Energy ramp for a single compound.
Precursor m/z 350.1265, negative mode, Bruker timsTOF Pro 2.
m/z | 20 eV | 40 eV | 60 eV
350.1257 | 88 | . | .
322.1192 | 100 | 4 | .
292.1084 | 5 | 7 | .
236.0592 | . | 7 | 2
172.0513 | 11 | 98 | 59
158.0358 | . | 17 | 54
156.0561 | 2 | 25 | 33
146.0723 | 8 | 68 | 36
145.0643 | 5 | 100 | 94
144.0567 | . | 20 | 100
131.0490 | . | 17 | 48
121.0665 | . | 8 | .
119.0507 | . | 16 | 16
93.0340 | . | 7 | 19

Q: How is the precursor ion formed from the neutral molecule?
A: [M-H]-
Q: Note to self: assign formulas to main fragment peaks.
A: 144.0567 C8H6N3-, 119.0507 C8H7O-, 93.0340 C6H5O-
Q: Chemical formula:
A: C18H17N5O3
Q: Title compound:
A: N-[2-methyl-3-(1H-1,2,3,4-tetrazol-1-yl)phenyl]-3,4-dihydro-2H-1,5-benzodioxepine-7-carboxamide
Q: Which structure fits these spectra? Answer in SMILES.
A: Cc1c(NC(=O)c2ccc3c(c2)OCCCO3)cccc1-n1cnnn1
